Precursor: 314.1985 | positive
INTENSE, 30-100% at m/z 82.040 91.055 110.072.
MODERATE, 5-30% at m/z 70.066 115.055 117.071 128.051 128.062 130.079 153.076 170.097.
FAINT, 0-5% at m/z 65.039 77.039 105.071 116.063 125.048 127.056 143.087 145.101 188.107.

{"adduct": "[M+H]+", "formula": "C17H23N5O", "fragments": "110.072 C5H8N3+, 91.055 C7H7+, 82.040 C3H4N3+", "name": "N-[(1-ethyl-1H-1,2,4-triazol-5-yl)methyl]-3-phenylpiperidine-1-carboxamide", "smiles": "N(Cc1ncnn1CC)C(=O)N1CCCC(c2ccccc2)C1", "instrument": "Bruker timsTOF Pro 2", "collision_energy": "60 eV", "ccs": "175.2"}
